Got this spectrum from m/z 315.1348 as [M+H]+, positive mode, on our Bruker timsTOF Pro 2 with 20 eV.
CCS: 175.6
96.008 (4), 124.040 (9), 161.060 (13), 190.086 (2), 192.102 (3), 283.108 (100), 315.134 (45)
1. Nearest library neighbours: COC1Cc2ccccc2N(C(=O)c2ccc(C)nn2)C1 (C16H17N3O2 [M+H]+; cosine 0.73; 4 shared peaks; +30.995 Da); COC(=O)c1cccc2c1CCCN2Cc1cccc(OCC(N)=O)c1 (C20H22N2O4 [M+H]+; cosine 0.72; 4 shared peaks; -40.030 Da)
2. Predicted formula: C17H18N2O4
3. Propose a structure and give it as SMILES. CCc1nocc1C(=O)N1CCc2c(cccc2C(=O)OC)C1
